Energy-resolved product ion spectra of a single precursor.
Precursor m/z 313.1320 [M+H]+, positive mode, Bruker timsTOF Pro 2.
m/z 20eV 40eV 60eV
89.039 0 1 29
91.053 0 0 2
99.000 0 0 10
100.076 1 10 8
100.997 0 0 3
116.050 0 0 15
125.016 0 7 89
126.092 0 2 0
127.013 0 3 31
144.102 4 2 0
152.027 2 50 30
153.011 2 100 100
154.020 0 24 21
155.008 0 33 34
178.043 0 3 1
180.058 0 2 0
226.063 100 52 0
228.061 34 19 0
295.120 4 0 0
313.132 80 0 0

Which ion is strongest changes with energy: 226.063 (C11H13ClNO2+) at the low end, 153.011 (C8H6ClO+) at the high end.
{"fragments": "226.063 C11H13ClNO2+; 153.011 C8H6ClO+; 152.027 C8H7ClN+; 125.016 C7H6Cl+; 116.050 C8H6N+; 89.039 C7H5+", "formula": "C15H21ClN2O3", "smiles": "Cc1ccc(C(=O)NC(CO)CN2CCOCC2)c(Cl)c1"}
